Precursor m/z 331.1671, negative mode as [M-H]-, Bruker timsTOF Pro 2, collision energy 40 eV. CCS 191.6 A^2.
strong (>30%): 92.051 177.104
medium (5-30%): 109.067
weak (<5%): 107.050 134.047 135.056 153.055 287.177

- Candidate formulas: C13H27F3N2O2S (-0.5 ppm), C18H24N2O4 (+2.3 ppm), C15H28ClF3O2 (+4.2 ppm), C8H23ClF2N10 (-6.0 ppm), C11H21FN8O3 (+7.0 ppm); 35 CHNOPSFCl formulas within 10 ppm
- What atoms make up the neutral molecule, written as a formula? C18H24N2O4
- Main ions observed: 177.104 C10H13N2O-; 109.067 C7H9O-; 92.051 C6H6N-
- Groups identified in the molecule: carboxylic acid; amide; benzene ring
- What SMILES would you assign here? CC(C)NC(=O)c1ccc(NC(=O)CC2(C(=O)O)CCCC2)cc1
